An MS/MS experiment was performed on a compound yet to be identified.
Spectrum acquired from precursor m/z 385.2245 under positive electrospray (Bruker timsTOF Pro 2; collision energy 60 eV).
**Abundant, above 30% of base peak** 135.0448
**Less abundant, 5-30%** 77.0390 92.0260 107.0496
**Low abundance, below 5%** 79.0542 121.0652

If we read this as [M+H]+, the neutral should be 385.2245 - 1.0073 = 384.2172 Da.
Mass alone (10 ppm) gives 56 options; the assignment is C21H28N4O3, error +2.8 ppm, RDBE 10.
Peak-by-peak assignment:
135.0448 C8H7O2+, loss of C13H22N4O; methylenedioxybenzyl or methoxybenzoyl
107.0496 C7H7O+, loss of C14H22N4O2
92.0260 C4H2N3+, loss of C17H27NO3
77.0390 C6H5+, loss of C15H24N4O3; phenyl
Conclusion: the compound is COc1ccc(C(=O)Nc2c[nH]nc2C2CCCN(C(=O)CC(C)C)C2)cc1, formula C21H28N4O3.
